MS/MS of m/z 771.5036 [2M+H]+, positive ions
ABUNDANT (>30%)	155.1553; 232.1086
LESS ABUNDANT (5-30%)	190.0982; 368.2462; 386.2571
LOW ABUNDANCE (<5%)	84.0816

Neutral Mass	385.2478
Formula	C21H31N5O2
Smiles	Cc1nn(C)c2[nH]c(=O)c(CCC(=O)N3CCC(CN4CCCC4)C3)c(C)c12
Instrument	Bruker timsTOF Pro 2
Collision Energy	60 eV
Ccs	265.0
